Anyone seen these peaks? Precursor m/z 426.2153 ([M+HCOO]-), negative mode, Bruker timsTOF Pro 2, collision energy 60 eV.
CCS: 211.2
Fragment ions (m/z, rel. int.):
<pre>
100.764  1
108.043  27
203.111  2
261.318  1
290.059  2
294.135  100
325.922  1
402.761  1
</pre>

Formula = C21H27N5O2
Smiles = O=C1CCCN1c1cccc(CNc2cc(N3CCCC(CO)C3)ncn2)c1
